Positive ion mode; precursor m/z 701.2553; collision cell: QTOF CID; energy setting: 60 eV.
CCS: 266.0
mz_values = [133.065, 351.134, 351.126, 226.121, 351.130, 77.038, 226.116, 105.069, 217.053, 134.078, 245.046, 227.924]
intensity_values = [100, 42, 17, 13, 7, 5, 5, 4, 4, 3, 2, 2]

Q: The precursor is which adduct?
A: [2M+H]+
Q: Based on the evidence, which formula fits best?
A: C18H17F3N2O2
Q: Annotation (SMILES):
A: c1cc(CC)ccc1C(=O)Nc1ccc(C(=O)NCC(F)(F)F)cc1
